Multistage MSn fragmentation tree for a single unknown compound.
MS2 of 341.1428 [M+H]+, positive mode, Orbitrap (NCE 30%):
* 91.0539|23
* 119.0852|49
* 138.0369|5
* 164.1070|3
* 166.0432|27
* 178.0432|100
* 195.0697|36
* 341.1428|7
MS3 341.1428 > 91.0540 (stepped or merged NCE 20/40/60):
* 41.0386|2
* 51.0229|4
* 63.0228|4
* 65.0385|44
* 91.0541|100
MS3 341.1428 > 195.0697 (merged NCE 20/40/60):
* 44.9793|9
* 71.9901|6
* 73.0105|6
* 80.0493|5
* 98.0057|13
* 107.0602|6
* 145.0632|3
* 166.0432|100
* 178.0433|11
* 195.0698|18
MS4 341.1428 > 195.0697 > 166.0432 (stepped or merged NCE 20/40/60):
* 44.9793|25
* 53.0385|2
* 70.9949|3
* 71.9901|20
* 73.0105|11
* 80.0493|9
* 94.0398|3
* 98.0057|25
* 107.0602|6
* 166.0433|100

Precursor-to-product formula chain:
C18H21N4OS+ -(C11H14N4OS)-> C7H7+
C18H21N4OS+ -(C10H10O)-> C8H11N4S+ -(CH3N)-> C7H8N3S+
What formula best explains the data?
C18H20N4OS
Structure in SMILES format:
CCC(C(=O)NCCc1csc(-n2cccn2)n1)c1ccccc1
